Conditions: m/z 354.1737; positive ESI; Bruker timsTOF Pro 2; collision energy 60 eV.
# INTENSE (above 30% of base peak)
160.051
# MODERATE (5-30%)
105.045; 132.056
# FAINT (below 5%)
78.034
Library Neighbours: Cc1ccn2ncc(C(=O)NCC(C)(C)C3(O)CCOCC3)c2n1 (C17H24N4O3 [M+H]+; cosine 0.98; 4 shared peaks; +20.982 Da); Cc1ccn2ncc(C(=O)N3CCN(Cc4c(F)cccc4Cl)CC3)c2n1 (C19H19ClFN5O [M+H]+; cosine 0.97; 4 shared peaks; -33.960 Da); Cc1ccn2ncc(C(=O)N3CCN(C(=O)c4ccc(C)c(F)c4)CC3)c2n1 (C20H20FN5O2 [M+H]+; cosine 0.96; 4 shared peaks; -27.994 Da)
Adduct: [M+H]+
Neutral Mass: 353.1652
Formula: C19H20FN5O
Smiles: Cc1ccn2ncc(C(=O)N3CCC(Nc4ccccc4F)CC3)c2n1
